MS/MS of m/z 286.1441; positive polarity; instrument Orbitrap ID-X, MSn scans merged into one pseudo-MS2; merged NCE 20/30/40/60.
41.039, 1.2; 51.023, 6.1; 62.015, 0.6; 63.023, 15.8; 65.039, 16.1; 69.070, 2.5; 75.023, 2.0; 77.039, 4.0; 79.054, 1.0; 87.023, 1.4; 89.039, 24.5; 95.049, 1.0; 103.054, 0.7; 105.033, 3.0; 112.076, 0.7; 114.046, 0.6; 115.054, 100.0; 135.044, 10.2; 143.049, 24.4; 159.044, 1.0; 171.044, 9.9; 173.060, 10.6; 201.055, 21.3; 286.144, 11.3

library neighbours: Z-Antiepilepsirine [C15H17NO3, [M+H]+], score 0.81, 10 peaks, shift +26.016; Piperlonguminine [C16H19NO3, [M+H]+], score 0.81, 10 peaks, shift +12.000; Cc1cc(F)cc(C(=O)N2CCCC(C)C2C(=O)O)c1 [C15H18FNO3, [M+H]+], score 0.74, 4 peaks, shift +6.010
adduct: [M+H]+
candidate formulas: C9H21ClFN5O2 (+0.1 ppm), C17H19NO3 (+1.2 ppm), C11H25Cl2N3O (-2.3 ppm); 13 CHNOPSFCl formulas within 5 ppm
formula: C17H19NO3
neutral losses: C5H11N (piperidine) to 201.055
class: Alkaloids and derivatives
np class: Alkaloids > Lysine alkaloids
groups: amide; benzene ring; piperidine
smiles: O=C(C=CC=Cc1ccc2c(c1)OCO2)N1CCCCC1
name: piperine
reported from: Piper nigrum, Piper longum, among others
